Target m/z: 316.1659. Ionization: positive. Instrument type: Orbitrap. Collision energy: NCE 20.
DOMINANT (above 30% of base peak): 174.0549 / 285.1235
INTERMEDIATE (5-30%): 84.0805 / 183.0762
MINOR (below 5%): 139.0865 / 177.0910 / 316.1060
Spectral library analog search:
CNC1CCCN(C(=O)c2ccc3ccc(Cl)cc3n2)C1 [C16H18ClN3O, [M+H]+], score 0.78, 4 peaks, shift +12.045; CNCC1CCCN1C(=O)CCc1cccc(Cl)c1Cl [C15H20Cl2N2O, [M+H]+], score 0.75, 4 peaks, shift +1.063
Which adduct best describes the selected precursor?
[M+H]+
Suggest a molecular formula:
C17H21N3O3
Exercise: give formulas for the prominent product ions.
285.1235 C16H17N2O3+; 174.0549 C10H8NO2+; 139.0865 C7H11N2O+; 84.0805 C5H10N+
List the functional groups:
amide, benzene ring, piperidine
Propose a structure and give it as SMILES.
CNC(=O)C1CCCCN1C(=O)CCc1nc2ccccc2o1
